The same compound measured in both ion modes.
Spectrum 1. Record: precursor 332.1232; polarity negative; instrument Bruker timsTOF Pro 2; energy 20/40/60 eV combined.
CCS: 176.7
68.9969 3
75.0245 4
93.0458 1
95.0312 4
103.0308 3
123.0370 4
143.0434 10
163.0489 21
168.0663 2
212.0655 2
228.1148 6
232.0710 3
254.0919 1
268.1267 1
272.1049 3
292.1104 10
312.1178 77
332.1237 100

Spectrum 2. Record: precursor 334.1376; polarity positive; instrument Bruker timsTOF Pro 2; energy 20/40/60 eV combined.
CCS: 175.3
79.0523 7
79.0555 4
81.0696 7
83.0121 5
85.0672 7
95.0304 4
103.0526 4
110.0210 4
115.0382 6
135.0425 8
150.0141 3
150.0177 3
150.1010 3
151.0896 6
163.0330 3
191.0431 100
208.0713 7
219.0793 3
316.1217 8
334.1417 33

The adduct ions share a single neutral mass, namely 333.1305 from 332.1232 as [M-H]-; 333.1303 from 334.1376 as [M+H]+.
Elemental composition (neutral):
C14H18F3N3O3
Major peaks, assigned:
from the [M+H]+ precursor, 191.0431 C7H6F3N2O+; 150.1010 C8H12N3+; 83.0121 C4H3O2+; 81.0696 C6H9+; 79.0523 C6H7+
Structure, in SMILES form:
c1(C(=O)NC2CC(CCC(=O)O)C2)cn(CC(F)(F)F)nc1C
Identify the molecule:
3-{3-[3-methyl-1-(2,2,2-trifluoroethyl)-1H-pyrazole-4-amido]cyclobutyl}propanoic acid
